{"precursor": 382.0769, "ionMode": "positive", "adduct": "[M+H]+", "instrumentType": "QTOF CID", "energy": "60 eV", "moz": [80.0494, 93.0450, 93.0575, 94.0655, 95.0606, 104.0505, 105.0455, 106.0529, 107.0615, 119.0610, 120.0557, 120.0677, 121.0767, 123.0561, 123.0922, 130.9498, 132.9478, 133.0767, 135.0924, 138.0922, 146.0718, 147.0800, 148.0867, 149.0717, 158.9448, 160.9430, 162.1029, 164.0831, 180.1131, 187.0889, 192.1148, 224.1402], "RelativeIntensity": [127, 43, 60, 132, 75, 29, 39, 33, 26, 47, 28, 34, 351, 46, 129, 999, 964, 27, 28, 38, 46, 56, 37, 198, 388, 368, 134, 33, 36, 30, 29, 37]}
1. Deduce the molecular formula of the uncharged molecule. C16H20BrN3O3
2. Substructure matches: amide; furan; pyrazole; aryl bromide
3. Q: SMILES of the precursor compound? CC1Cc2c(nn(C)c2C(=O)N(C)Cc2ccc(Br)o2)C(C)O1
